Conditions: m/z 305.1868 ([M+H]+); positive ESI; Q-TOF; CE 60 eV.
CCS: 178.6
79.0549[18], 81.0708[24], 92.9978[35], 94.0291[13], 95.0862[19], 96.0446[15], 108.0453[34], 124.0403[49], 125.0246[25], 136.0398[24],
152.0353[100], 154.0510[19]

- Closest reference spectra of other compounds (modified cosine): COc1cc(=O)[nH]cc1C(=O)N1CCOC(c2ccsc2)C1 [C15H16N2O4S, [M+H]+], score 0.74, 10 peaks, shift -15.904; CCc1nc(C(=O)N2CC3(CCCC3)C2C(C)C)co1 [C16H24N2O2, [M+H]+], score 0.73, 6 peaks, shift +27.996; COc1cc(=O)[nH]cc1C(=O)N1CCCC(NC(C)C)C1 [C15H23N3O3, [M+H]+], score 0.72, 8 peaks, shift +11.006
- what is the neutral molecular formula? C17H24N2O3
- Precursor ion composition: C17H25N2O3+
- Calc. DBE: 7
- Candidate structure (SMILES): COc1cc(=O)[nH]cc1C(=O)N1CCCC1C1CCCCC1
- Can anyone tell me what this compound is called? 5-(2-cyclohexylpyrrolidine-1-carbonyl)-4-methoxy-1,2-dihydropyridin-2-one
